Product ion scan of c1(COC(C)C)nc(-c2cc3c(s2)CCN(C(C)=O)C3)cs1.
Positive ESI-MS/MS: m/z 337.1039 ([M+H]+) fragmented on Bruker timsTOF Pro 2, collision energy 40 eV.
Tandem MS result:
165.9914 38
177.9912 11 C9H6S2+
194.0099 6 C9H8NS2+
195.0181 8
202.0564 8
206.0099 100 C10H8NS2+
218.0099 32 C11H8NS2+
224.0204 5 C10H10NOS2+
234.0286 5 C11H10N2S2+
235.0368 31 C11H11N2S2+
237.0286 13 C11H11NOS2+
277.0477 14 C13H13N2OS2+
CCS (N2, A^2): 186.1
